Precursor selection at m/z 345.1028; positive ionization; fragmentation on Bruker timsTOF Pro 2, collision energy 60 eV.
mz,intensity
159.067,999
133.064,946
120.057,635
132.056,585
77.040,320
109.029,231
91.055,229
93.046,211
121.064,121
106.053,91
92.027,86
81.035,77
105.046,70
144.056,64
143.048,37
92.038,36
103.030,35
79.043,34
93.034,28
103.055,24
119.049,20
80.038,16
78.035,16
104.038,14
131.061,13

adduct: [M+H]+
candidate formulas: C14H23Cl2FO4 (-0.6 ppm), C9H22ClN6O2PS (+1.2 ppm), C24H12N2O (+1.6 ppm), C16H16N4O3S (+3.5 ppm), C8H15ClF2N8O3 (+9.2 ppm); 94 CHNOPSFCl formulas within 10 ppm
formula: C16H16N4O3S
fragments: 159.067 C8H7N4+; 121.064 C8H9O+; 93.046 C5H5N2+; 91.055 C7H7+; 77.040 C6H5+
groups: sulfonamide; benzene ring; pyridine; pyrazole
smiles: c1cc(S(=O)(=O)Nc2cccnc2-n2cccn2)ccc1OCC
